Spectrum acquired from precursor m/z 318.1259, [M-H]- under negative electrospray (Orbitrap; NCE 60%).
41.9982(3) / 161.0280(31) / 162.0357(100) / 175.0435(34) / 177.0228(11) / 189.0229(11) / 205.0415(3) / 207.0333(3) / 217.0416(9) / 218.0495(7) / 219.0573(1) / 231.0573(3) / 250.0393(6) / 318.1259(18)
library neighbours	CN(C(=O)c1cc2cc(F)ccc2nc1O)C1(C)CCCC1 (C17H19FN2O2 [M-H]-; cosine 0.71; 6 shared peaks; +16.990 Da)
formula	C16H18FN3O3
fragments	218.0495 C11H7FN2O2-, 217.0416 C11H6FN2O2-, 189.0229 C10H4FNO2-, 162.0357 C9H5FNO-, 161.0280 C9H4FNO-
diagnostic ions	41.9982 = cyanate
groups	amide, tertiary amine, benzene ring, pyridine, morpholine, aryl fluoride
smiles	O=C(NCCN1CCOCC1)c1c[nH]c2c(F)cccc2c1=O
